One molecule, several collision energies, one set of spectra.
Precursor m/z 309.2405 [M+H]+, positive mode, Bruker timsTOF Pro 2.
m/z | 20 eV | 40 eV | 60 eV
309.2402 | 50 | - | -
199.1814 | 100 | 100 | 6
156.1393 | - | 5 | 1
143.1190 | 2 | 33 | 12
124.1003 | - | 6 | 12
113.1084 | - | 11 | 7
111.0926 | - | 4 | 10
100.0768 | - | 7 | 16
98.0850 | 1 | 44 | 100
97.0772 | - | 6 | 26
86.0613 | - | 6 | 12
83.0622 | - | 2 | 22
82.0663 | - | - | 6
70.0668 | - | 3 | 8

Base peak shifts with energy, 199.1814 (C11H23N2O+) first, then 98.0850 (C5H10N2+) at the top of the ramp.
Formula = C15H28N6O
Smiles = CC(C)(C)C(O)CN1CCN(Cc2nnnn2C2CC2)CC1
